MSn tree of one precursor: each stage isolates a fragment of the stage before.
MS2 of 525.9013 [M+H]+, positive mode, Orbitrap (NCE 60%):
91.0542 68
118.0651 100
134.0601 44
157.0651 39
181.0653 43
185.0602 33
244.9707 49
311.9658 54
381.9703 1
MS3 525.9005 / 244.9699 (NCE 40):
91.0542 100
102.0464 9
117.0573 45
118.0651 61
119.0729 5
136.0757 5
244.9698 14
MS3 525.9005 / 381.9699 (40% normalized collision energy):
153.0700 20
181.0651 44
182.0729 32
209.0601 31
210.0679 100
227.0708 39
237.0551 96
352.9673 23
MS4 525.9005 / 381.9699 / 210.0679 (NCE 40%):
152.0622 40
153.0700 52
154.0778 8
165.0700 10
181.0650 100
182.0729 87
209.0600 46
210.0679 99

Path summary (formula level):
C15H14I2NO4+, minus C7H6IO4 gives C8H8IN+
C15H14I2NO4+, minus H3IN gives C15H11IO4+
{"formula": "C15H13I2NO4", "np_class": "Amino acids and Peptides > Small peptides", "name": "3,3'-Diiodo-L-thyronine", "smiles": "NC(Cc1ccc(Oc2ccc(O)c(I)c2)c(I)c1)C(=O)O", "main_family": "Hominidae"}
